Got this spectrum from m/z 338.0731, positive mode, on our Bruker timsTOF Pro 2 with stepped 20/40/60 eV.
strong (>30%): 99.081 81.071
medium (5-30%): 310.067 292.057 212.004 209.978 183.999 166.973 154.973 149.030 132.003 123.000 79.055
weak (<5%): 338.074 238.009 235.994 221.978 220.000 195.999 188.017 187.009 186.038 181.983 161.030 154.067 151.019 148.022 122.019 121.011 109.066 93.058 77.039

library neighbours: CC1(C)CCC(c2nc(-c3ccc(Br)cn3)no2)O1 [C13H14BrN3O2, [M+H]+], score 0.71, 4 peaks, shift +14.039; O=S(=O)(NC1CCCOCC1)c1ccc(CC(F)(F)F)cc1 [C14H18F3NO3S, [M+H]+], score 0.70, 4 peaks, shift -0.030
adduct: [M+H]+
formula: C15H16ClN3O2S
diagnostic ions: 77.039 = phenyl
smiles: C1(C(=O)Nc2cccc(-c3nnsc3Cl)c2)CCC(CC)O1
